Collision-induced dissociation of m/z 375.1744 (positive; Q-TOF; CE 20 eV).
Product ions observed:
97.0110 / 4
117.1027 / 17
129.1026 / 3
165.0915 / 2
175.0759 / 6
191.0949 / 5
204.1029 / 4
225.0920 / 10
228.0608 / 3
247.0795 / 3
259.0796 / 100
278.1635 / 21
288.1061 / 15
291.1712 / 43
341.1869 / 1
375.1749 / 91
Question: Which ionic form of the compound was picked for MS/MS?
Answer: [M+H]+
Question: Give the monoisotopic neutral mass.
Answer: 374.1664
Question: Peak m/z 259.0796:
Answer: C15H15O2S+
Question: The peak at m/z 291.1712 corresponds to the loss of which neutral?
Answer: C4H4S
Question: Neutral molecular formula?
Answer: C20H26N2O3S
Question: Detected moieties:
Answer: amide, methoxy, tertiary amine, benzene ring, thiophene
Question: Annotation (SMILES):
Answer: CCCNC(=O)CN1CCc2cc(OC)c(OC)cc2C1c1cccs1
Question: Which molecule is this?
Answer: 2-[6,7-dimethoxy-1-(thiophen-2-yl)-1,2,3,4-tetrahydroisoquinolin-2-yl]-N-propylacetamide
